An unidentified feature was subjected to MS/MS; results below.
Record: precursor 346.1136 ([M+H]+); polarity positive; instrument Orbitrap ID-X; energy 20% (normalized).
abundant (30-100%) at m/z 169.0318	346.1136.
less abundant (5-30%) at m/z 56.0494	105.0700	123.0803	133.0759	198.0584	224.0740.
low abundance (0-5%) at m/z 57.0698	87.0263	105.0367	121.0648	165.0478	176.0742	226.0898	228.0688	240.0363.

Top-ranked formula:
C15H23NO4S2
Please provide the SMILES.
Cc1ccc(C)c(S(=O)(=O)N2CC(S(=O)(=O)CC(C)C)C2)c1
